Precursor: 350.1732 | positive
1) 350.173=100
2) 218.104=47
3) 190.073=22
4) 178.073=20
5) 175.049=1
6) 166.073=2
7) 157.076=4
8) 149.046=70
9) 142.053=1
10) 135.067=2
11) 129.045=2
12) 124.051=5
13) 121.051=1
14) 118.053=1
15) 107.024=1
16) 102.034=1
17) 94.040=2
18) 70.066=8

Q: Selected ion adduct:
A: [M+H]+
Q: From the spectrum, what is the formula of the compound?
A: C18H19N7O
Q: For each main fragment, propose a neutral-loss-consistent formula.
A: 218.104 C10H12N5O+, 190.073 C8H8N5O+, 149.046 C6H5N4O+
Q: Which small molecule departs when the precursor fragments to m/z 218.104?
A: C8H8N2
Q: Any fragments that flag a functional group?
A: 70.066 = pyrrolinium (proline/pyrrolidine immonium)
Q: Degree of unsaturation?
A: 13
Q: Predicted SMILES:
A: CN(c1cccc(C#N)c1)C1CCN(c2nc3c(cnn3C)c(=O)[nH]2)C1
Q: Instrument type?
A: Bruker timsTOF Pro 2
Q: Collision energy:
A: stepped 20/40/60 eV
Q: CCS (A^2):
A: 176.2
